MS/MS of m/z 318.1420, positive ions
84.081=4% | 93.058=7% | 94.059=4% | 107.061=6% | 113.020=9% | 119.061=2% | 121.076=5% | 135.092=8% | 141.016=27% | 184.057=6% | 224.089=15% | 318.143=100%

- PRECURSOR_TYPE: [M+H]+
- Calc. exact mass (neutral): 317.1340
- Which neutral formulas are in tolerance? C17H17F2N3O (+2.4 ppm), C10H25FN3O3PS (+2.8 ppm), C10H14F3N9 (+7.2 ppm), C8H21ClFN7O3 (-9.8 ppm); 38 CHNOPSFCl formulas within 10 ppm
- Provide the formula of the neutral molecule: C17H17F2N3O
- Assign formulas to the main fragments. 224.089 C12H12F2NO+; 141.016 C7H3F2O+; 135.092 C8H11N2+; 113.020 C6H3F2+; 93.058 C6H7N+
- Enter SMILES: CC1CN(c2ccncc2)CCN1C(=O)c1cc(F)cc(F)c1
- Known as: 1-(3,5-difluorobenzoyl)-2-methyl-4-(pyridin-4-yl)piperazine
- Instrument: Bruker timsTOF Pro 2
- Energy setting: 20/40/60 eV combined
- CCS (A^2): 176.3
